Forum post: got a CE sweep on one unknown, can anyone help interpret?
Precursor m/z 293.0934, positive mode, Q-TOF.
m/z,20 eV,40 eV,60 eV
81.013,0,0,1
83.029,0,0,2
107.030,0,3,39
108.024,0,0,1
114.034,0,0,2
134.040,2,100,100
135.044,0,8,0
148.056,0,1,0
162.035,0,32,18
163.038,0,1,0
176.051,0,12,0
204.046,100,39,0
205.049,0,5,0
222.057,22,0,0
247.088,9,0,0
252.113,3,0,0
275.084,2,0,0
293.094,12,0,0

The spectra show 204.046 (C11H7FNO2+) as the strongest signal at low energy, with 134.040 (C8H5FN+) taking its place at high energy.
ADDUCT: [M+H]+
FRAGMENTS: 204.046 C11H7FNO2+, 176.051 C10H7FNO+, 162.035 C9H5FNO+, 134.040 C8H5FN+
FORMULA: C14H13FN2O4
NAME: 2-{1-[2-(2-fluorophenyl)-5-methyl-1,3-oxazol-4-yl]-N-methylformamido}acetic acid
SMILES: Fc1ccccc1-c1nc(C(=O)N(C)CC(=O)O)c(C)o1
